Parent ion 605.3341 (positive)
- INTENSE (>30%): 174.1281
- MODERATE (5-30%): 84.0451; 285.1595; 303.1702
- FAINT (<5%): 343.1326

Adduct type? [2M+H]+
Give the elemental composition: C17H22N2O3
SMILES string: O=C1CCC(C(=O)N2CCC(c3ccccc3CO)CC2)N1
Instrument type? Bruker timsTOF Pro 2
Collision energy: 40 eV
CCS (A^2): 241.7
